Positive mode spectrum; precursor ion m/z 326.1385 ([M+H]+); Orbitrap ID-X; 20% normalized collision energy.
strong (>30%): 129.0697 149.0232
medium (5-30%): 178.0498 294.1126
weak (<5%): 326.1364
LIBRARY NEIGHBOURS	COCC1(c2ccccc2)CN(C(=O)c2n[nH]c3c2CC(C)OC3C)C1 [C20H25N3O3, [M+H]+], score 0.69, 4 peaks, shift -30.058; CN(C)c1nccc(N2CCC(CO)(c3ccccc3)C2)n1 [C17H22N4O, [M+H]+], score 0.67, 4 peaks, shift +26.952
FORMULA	C19H19NO4
PRECURSOR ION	C19H20NO4+
FRAGMENTS	294.1126 C18H16NO3+; 149.0232 C8H5O3+; 129.0697 C10H9+
SMILES	c1c(C(=O)NCC2(OC)Cc3ccccc3C2)ccc2c1OCO2
